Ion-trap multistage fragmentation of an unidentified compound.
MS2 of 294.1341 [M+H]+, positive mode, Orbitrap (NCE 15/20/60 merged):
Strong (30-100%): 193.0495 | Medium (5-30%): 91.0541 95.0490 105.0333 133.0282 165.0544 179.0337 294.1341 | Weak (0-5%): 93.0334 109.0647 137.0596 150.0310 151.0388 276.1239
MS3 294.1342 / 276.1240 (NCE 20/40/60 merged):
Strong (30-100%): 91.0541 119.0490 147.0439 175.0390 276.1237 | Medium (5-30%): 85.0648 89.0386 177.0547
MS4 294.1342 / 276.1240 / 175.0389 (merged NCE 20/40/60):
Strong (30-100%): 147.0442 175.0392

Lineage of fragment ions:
C15H20NO5+, minus H2O gives C15H18NO4+, minus C5H11NO gives C10H7O3+
What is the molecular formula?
C15H19NO5
Can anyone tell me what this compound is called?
2-methoxy-4-methyl-5-{[(oxolan-2-yl)methyl]carbamoyl}benzoic acid
Annotated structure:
COc1cc(C)c(C(=O)NCC2CCCO2)cc1C(=O)O
